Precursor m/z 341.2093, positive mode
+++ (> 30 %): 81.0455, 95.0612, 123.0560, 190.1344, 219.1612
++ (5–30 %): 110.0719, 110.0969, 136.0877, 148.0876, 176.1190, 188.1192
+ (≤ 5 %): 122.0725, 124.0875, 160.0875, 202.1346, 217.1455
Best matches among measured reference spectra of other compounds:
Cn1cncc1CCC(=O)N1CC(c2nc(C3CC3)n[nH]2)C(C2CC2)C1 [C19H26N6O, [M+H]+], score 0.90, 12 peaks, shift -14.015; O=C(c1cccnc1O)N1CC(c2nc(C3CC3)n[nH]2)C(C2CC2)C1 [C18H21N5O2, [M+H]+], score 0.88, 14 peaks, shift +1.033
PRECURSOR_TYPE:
[M+H]+
neutral_monoisotopic_mass:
340.2012
So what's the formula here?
C18H24N6O
Which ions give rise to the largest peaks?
219.1612 C12H19N4+; 190.1344 C11H16N3+; 123.0560 C6H7N2O+
Assigned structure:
O=C(CCc1c[nH]cn1)N1CC(c2nc(C3CC3)n[nH]2)C(C2CC2)C1
Instrument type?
Bruker timsTOF Pro 2
Collision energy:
40 eV
CCS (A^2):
192.6
